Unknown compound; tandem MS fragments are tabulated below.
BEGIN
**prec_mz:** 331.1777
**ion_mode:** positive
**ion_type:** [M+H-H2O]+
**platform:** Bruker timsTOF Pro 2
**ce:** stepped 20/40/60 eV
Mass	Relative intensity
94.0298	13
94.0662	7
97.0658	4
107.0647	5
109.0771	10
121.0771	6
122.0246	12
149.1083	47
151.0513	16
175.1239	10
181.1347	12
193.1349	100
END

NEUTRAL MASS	348.1798
PRECURSOR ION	C17H23N4O3+
FRAGMENTS	193.1349 C11H17N2O+, 151.0513 C7H7N2O2+, 149.1083 C9H13N2+
FORMULA	C17H24N4O4
RDBE	8
GROUPS	carboxylic acid; amide; piperidine; pyrazole
SMILES	Cn1ncc(C(=O)O)c1C(=O)N1CCCC(C(=O)N2CCCCC2)C1
